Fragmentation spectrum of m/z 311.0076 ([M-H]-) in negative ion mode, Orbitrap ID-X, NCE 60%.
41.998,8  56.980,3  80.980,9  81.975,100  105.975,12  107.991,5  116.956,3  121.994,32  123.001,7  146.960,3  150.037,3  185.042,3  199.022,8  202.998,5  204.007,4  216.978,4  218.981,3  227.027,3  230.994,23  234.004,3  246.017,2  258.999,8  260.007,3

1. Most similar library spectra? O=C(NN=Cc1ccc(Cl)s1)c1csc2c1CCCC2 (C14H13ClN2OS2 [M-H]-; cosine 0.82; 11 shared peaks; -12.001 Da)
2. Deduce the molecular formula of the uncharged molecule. C13H13ClN2OS2
3. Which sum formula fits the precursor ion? C13H12ClN2OS2-
4. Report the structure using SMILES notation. CCc1c(C(=O)NN=Cc2ccc(Cl)s2)csc1C
